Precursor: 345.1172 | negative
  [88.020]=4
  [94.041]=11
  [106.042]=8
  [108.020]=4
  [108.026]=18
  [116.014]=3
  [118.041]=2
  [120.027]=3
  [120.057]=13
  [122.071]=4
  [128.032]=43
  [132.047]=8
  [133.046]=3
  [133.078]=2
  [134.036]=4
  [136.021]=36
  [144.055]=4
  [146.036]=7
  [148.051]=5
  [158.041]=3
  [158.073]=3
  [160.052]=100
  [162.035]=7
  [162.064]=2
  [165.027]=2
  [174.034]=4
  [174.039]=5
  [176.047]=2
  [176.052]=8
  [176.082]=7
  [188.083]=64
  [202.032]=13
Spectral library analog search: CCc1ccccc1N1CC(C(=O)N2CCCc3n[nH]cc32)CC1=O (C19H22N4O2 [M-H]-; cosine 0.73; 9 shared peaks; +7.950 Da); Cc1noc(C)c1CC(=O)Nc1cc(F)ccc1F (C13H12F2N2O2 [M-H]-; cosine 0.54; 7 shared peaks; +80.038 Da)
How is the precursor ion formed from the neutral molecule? [M-H]-
Q: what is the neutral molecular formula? C17H16F2N4O2
Assign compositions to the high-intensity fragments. 202.032 C11H5FNO2-; 188.083 C10H10N3O-; 160.052 C8H6N3O-; 128.032 C6H4F2N-; 120.057 C6H6N3-
Functional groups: amide, lactam, benzene ring, pyrazole, aryl fluoride
Which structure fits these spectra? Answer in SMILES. O=C1CC(C(=O)N2CCCc3n[nH]cc32)CN1c1ccc(F)cc1F
Compound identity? 1-(2,4-difluorophenyl)-4-{2H,4H,5H,6H,7H-pyrazolo[4,3-b]pyridine-4-carbonyl}pyrrolidin-2-one
Instrument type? Bruker timsTOF Pro 2
Which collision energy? 60 eV
CCS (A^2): 184.4
